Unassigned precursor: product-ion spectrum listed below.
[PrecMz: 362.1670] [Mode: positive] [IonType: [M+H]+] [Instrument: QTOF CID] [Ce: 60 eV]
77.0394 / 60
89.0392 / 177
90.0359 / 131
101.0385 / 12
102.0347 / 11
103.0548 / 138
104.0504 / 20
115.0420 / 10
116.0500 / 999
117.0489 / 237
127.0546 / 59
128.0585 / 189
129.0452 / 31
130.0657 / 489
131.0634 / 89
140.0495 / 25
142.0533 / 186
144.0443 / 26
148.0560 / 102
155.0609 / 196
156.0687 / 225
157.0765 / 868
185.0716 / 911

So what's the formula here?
C22H20FN3O
Output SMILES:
Cc1ccnn1-c1ccc(C(=O)N2CC3(CCC3)c3c(F)cccc32)cc1
Record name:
4'-fluoro-1'-[4-(5-methyl-1H-pyrazol-1-yl)benzoyl]-1',2'-dihydrospiro[cyclobutane-1,3'-indole]
